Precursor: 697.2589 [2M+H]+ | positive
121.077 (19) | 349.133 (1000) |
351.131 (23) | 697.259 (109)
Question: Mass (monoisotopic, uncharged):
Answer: 348.1256
Question: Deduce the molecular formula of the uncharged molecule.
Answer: C16H20N4O3S
Question: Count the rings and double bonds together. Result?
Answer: 9
Question: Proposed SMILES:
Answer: CS(=O)(=O)c1ccc(CNC(=O)NC2CCCc3cn[nH]c32)cc1
Question: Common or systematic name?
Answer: 1-[(4-methanesulfonylphenyl)methyl]-3-(4,5,6,7-tetrahydro-1H-indazol-7-yl)urea
Question: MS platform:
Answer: Bruker timsTOF Pro 2
Question: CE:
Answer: 20 eV
Question: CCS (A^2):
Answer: 234.6
